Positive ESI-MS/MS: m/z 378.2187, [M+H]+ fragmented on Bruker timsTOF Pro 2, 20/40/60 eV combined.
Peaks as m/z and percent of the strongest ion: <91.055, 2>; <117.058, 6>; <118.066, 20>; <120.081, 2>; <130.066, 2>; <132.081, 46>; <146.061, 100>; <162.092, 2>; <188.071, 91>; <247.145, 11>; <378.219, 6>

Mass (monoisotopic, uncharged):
377.2103
Possible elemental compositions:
C18H30F3N3S (+0.5 ppm), C23H27N3O2 (+2.9 ppm), C14H30F3N3O5 (-6.2 ppm), C17H32ClN3O4 (+8.7 ppm); 42 CHNOPSFCl formulas within 10 ppm
What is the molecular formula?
C23H27N3O2
Anything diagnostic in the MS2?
91.055 = benzyl/tropylium
functional_groups:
amide; benzene ring; pyridine
2D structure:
CC(=O)N1CCc2cc(C(=O)N(C(C)C)C3CCCc4cccnc43)ccc21
State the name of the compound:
1-acetyl-N-(propan-2-yl)-N-(5,6,7,8-tetrahydroquinolin-8-yl)-2,3-dihydro-1H-indole-5-carboxamide
